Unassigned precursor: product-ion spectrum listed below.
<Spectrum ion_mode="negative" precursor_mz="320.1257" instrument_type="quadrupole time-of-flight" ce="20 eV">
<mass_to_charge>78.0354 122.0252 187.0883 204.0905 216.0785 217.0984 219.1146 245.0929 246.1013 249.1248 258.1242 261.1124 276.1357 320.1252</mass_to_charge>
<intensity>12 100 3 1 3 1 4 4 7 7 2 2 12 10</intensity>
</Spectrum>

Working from [M-H]-: M = 320.1257 + 1.0073 = 321.1330 Da.
41 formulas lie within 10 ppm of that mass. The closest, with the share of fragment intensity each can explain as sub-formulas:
C15H19N3O5 +1.6 ppm, 100%
C10H20ClN7O3 +4.2 ppm, 100%
C9H20N7O4P +4.8 ppm, 100%
Tied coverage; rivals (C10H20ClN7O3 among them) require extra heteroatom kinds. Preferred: C15H19N3O5, +1.6 ppm, RDBE 8.
Formulas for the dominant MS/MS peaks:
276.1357 C14H18N3O3-, loss of carbon dioxide (CO2)
249.1248 C13H17N2O3-, loss of C2HNO2
246.1013 C13H14N2O3-, loss of C2H4NO2
245.0929 C13H13N2O3-, loss of C2H5NO2
219.1146 C12H15N2O2-, loss of C3H3NO3
122.0252 C6H4NO2-, loss of C9H14N2O3
78.0354 C5H4N-, loss of C10H14N2O5
The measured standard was 5-[2-(methoxymethyl)-2-(methylcarbamoyl)pyrrolidine-1-carbonyl]pyridine-2-carboxylic acid (C15H19N3O5), SMILES CNC(=O)C1(COC)CCCN1C(=O)c1ccc(C(=O)O)nc1.
